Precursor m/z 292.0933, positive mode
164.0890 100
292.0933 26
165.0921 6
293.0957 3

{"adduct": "[M+H]+", "formula": "C11H15F2N3O2S", "fragments": "164.0890 C7H12F2NO+", "smiles": "CC1(C(F)F)CN(CC(=O)Nc2nccs2)CCO1", "instrument": "Bruker timsTOF Pro 2", "collision_energy": "stepped 20/40/60 eV", "ccs": "159.4"}
